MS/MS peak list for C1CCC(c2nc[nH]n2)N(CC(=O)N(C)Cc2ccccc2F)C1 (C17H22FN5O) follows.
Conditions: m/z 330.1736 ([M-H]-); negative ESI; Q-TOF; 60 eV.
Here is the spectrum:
ABUNDANT, >30%: 94.040	107.049	81.033	163.099
LESS ABUNDANT, 5-30%: 120.055	119.036	134.072	151.098	136.088
Collision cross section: 189.1
